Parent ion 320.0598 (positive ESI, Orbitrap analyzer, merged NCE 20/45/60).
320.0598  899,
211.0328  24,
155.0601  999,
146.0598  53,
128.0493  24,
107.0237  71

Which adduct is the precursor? [M+H]+. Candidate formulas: C16H9N5OS (-0.8 ppm), C10H8F3N5O4 (-1.0 ppm), C11H9F4N5S (+3.3 ppm); 33 CHNOPSFCl formulas within 5 ppm. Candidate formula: C16H9N5OS. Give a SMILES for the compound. c1(-c2ccco2)nn2c(-c3ccc4ccccc4n3)nnc2s1. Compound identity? 2-[6-(2-furyl)[1,2,4]triazolo[3,4-b][1,3,4]thiadiazol-3-yl]quinoline.
